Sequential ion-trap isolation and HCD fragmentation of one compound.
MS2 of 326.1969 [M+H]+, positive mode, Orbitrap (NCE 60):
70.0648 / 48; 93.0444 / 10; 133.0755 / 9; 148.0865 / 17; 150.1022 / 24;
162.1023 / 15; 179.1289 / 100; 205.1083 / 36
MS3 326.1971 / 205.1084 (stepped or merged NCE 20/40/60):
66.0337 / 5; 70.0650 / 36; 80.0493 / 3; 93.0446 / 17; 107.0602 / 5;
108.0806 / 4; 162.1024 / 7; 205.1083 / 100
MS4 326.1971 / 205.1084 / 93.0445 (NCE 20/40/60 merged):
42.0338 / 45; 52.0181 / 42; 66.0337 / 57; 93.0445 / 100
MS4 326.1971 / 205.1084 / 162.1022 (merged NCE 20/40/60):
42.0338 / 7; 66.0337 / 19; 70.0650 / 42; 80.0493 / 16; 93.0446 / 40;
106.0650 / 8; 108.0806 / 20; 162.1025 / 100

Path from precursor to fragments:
C18H24N5O+, minus C8H11N gives C10H13N4O+, minus C5H8N2O gives C5H5N2+
C18H24N5O+, minus C8H11N gives C10H13N4O+, minus CHNO gives C9H12N3+
{"formula": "C18H23N5O", "smiles": "Cc1ccc(NC(=O)NCc2nccc(N3CCCC3)n2)c(C)c1"}
